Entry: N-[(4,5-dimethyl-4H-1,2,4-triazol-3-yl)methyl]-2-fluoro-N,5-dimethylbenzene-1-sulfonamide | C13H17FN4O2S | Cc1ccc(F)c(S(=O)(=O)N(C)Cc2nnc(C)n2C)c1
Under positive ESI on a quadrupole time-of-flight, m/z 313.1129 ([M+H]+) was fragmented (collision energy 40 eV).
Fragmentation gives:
(69.0457, 0.020) (83.0302, 0.046) (98.0720, 0.191)[C4H8N3+] (109.0457, 0.583)[C7H6F+] (110.0720, 1.000) (111.0794, 0.819) (125.0401, 0.045) (125.0830, 0.427) (137.0518, 0.189) (139.0985, 0.139) (173.0075, 0.669)[C7H6FO2S+] (216.0499, 0.048)[C9H11FNO2S+] (313.1125, 0.041)[C13H18FN4O2S+]
